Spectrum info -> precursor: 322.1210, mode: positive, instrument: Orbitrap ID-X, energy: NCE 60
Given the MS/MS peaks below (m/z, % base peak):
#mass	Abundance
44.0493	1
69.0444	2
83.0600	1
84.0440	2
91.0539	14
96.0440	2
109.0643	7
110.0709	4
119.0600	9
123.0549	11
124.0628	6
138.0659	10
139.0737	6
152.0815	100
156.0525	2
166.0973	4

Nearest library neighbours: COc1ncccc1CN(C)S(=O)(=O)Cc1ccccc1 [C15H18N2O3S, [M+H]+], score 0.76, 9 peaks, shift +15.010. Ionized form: [M+H]+. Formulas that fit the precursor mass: C10H19F4N3O2S (+1.0 ppm), C8H22ClFN5O3P (+1.4 ppm), C15H19N3O3S (-3.1 ppm), C9H18F3N3O6 (-3.3 ppm), C7H21ClFN7O2S (-4.0 ppm); 27 CHNOPSFCl formulas within 5 ppm. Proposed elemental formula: C15H19N3O3S. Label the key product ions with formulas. 166.0973 C8H12N3O+, 152.0815 C7H10N3O+, 139.0737 C6H9N3O+, 138.0659 C6H8N3O+, 124.0628 C6H8N2O+, 123.0549 C6H7N2O+, 119.0600 C7H7N2+, 91.0539 C7H7+. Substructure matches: methoxy; sulfonamide; benzene ring; pyrimidine. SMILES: C(C)N(c1nc(C)cc(OC)n1)S(=O)(=O)c1ccc(C)cc1.
